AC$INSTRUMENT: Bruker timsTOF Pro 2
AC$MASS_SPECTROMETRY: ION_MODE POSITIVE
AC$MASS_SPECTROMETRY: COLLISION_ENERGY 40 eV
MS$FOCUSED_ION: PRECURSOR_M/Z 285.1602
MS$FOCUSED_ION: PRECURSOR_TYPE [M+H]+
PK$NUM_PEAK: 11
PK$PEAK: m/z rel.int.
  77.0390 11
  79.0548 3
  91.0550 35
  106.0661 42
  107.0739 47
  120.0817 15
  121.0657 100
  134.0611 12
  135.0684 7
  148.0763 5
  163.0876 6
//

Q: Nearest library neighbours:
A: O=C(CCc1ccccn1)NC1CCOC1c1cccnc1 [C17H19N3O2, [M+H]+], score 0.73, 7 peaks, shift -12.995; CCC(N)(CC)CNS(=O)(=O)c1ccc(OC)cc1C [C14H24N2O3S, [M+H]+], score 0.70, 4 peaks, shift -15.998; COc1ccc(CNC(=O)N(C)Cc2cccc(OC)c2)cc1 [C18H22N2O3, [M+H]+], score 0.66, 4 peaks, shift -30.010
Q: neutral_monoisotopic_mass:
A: 284.1525
Q: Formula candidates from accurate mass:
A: C9H22ClFN6O (+0.6 ppm), C17H20N2O2 (+1.6 ppm), C14H21FN2O3 (-2.5 ppm), C9H25ClN6S (-7.3 ppm); 23 CHNOPSFCl formulas within 10 ppm
Q: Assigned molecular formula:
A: C17H20N2O2
Q: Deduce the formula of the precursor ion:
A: C17H21N2O2+
Q: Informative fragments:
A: 91.0550 = benzyl/tropylium, 77.0390 = phenyl
Q: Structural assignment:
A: COc1cccc(CNC(=O)c2cccc(N(C)C)c2)c1
